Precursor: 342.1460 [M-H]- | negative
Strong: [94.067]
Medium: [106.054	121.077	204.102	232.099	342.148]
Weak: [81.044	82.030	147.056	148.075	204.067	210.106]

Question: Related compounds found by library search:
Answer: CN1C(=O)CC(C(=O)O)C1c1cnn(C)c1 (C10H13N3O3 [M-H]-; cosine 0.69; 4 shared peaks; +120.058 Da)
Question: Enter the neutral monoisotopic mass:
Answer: 343.1532
Question: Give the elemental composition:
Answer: C18H21N3O4
Question: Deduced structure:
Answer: COCc1cccc(CN2C(=O)CC(C(=O)O)C2c2cnn(C)c2)c1
Question: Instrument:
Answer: Bruker timsTOF Pro 2
Question: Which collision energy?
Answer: 40 eV
Question: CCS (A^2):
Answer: 185.4
